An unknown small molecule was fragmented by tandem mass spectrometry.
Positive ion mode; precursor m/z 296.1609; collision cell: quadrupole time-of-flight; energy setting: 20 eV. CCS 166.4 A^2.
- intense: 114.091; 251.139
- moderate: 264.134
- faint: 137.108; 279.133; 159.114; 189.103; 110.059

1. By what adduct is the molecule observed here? [M+H]+
2. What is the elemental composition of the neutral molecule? C14H21N3O4
3. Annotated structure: COCC1(C(N)=O)CCCN1C(=O)Cc1c(C)noc1C
